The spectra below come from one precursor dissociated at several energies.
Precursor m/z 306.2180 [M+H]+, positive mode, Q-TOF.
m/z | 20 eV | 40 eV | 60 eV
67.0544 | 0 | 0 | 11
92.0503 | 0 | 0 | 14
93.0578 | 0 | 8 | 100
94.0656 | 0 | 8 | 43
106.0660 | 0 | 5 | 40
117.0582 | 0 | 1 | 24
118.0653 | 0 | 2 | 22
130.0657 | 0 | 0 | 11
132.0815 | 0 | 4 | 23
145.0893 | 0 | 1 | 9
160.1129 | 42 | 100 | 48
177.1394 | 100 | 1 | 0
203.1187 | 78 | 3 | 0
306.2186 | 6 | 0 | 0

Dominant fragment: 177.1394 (C11H17N2+) at low energy, 93.0578 (C6H7N+) at high energy.
Which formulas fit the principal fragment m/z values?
203.1187 C12H15N2O+; 177.1394 C11H17N2+; 160.1129 C11H14N+; 132.0815 C9H10N+; 130.0657 C9H8N+; 118.0653 C8H8N+; 117.0582 C8H7N+; 106.0660 C7H8N+
Assigned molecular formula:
C17H27N3O2
Can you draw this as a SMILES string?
CC(C)C(CO)NC(=O)NC(c1ccccn1)C1CCCC1
